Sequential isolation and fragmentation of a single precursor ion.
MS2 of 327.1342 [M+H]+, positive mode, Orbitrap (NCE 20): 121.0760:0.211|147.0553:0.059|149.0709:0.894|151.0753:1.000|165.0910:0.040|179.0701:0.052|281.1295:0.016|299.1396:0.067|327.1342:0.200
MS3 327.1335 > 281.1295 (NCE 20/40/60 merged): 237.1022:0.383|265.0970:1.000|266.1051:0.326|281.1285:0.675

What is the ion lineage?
C18H19N2O4+ -(CH2O2)-> C17H17N2O2+
Formula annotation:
C18H18N2O4
Proposed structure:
c1c(CC(=O)N2CC(=O)Nc3ccccc32)ccc(OC)c1OC
